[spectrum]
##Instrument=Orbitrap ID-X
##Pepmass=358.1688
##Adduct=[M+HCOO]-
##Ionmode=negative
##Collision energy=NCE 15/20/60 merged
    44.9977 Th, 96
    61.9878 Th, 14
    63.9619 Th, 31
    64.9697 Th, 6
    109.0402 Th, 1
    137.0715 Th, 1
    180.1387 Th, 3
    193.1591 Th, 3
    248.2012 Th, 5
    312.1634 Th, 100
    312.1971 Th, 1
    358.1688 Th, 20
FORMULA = C16H27NO3S
NEUTRAL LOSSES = CH2O2 (formic acid from the adduct) to 312.1634
GROUPS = amide, sulfone
SMILES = O=C(NC1CCS(=O)(=O)CC1)C1CCC2CCCCC2C1
